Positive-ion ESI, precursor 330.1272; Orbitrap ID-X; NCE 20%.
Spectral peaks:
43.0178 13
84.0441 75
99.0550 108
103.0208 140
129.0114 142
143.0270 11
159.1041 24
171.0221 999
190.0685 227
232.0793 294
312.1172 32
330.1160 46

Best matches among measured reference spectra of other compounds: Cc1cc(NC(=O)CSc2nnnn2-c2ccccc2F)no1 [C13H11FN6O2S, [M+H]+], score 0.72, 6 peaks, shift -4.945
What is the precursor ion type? [M+H]+
Exact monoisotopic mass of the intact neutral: 329.1198
Suggest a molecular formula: C17H19N3O2S
Candidate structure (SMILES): CCCn1cc(SCC(=O)Nc2cc(C)on2)c2ccccc21
